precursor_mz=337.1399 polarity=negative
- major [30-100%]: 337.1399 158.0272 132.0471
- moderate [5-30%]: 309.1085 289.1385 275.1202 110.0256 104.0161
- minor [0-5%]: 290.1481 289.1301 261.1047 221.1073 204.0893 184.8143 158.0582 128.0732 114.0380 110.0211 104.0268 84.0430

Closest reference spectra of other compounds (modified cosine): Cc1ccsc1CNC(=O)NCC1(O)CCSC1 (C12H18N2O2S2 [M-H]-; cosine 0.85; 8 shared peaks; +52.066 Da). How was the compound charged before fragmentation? [M-H]-. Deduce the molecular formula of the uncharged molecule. C17H23FN2O2S. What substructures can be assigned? alcohol, urea, thioether, benzene ring, aryl fluoride. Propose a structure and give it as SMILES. O=C(NCC1(O)CCSC1)NCC1(c2ccc(F)cc2)CCC1. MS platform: Bruker timsTOF Pro 2. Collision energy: stepped 20/40/60 eV. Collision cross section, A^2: 180.6.
